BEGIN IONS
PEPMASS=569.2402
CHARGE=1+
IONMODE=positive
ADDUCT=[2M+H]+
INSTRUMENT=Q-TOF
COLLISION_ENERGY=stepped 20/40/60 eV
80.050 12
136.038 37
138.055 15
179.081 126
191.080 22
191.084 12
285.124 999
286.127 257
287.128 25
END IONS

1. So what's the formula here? C16H16N2O3
2. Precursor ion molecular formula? C32H33N4O6+
3. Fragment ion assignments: 285.124 C16H17N2O3+; 179.081 C9H11N2O2+; 136.038 C7H6NO2+
4. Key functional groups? amide; benzene ring; pyridine
5. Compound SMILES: Cn1ccc(C(=O)N2CCOc3ccccc3C2)cc1=O
